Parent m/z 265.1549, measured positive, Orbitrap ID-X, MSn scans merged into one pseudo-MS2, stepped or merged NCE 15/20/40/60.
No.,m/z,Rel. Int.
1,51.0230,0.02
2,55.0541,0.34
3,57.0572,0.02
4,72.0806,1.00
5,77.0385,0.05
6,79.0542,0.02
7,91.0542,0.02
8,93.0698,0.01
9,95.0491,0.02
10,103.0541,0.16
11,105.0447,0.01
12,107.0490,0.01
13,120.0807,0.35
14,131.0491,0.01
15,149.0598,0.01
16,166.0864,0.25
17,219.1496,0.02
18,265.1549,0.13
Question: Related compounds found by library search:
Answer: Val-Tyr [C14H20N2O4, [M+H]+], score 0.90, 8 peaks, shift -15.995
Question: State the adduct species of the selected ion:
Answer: [M+H]+
Question: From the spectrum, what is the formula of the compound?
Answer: C14H20N2O3
Question: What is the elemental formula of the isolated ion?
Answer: C14H21N2O3+
Question: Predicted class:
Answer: Amino acids, peptides, and analogues
Question: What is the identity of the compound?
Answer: H-val-phe-oh
Question: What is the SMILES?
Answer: CC(C)C(N)C(=O)NC(Cc1ccccc1)C(=O)O
